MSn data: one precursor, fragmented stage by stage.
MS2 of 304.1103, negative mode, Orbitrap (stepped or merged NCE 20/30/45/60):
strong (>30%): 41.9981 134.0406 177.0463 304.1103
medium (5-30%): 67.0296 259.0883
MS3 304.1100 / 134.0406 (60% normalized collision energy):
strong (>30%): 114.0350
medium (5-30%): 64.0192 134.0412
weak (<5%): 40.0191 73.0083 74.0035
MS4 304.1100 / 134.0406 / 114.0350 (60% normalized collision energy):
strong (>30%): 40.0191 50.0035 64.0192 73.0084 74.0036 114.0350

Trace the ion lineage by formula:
C15H15FN3O3-, minus C7H10N2O3 gives C8H5FN-, minus FH gives C8H4N-
1. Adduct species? [M-H]-
2. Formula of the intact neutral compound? C15H16FN3O3
3. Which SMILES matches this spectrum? NC(=O)C1(O)CCN(C(=O)c2cc3c(F)cccc3[nH]2)CC1
